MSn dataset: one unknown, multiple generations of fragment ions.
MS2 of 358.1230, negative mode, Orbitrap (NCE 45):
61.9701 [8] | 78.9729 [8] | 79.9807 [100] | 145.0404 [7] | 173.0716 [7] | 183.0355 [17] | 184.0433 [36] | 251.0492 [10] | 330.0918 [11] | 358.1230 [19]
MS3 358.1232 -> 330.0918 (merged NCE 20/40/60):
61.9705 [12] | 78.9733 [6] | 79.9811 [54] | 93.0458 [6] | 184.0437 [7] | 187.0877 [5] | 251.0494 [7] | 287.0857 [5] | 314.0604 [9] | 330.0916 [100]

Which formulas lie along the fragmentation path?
C18H20N3O3S- -(C2H4)-> C16H16N3O3S-
{"adduct": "[M-H]-", "formula": "C18H21N3O3S", "smiles": "Cc1cc(S(N)(=O)=O)cc(C(=O)N2CCCC2c2ccncc2)c1C"}
